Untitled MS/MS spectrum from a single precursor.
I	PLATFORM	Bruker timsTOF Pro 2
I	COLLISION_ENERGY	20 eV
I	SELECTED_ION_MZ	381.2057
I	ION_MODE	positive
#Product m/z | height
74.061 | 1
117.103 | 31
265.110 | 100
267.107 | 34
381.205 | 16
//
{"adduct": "[M+H]+", "formula": "C19H29ClN4O2", "smiles": "CNC(=O)CCN(C)C(=O)NCC1CCN(Cc2ccccc2Cl)CC1"}
